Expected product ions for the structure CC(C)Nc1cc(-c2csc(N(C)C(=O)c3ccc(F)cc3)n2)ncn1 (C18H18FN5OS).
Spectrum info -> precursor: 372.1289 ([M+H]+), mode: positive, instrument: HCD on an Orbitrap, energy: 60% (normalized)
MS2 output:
strong (>30%): 123.0241
medium (5-30%): 113.0396 136.0558
